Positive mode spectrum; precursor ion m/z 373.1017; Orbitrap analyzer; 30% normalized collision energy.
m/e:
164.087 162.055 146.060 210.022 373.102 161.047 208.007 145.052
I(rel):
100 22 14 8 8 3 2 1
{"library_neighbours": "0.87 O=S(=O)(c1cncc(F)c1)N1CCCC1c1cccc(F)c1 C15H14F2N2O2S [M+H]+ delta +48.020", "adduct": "[M+H]+", "candidate_formulas": "C19H17FN2O3S (+0.1 ppm), C13H18FN6O2PS (+2.9 ppm), C14H12N8O5 (+3.6 ppm); 78 CHNOPSFCl formulas within 5 ppm", "formula": "C19H17FN2O3S", "precursor_ion": "C19H18FN2O3S+", "fragments": "210.022 C9H8NO3S+, 164.087 C10H11FN+, 146.060 C9H8NO+", "groups": "sulfonamide, benzene ring, pyridine, aryl fluoride", "smiles": "Cc1cc(F)cc2c1CN(S(=O)(=O)c1ccc3[nH]c(=O)ccc3c1)CC2"}
